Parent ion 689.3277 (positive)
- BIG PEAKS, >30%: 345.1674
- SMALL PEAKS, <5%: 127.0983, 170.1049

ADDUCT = [2M+H]+
FORMULA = C16H20N6O3
GROUPS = lactam; urea; benzene ring
SMILES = N1C(=O)COc2ccc(C(C)NC(=O)NC(C)c3nncn3C)cc21
NAME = 3-[1-(4-methyl-4H-1,2,4-triazol-3-yl)ethyl]-1-[1-(3-oxo-3,4-dihydro-2H-1,4-benzoxazin-6-yl)ethyl]urea
INSTRUMENT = Bruker timsTOF Pro 2
COLLISION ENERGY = 20 eV
CCS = 239.1
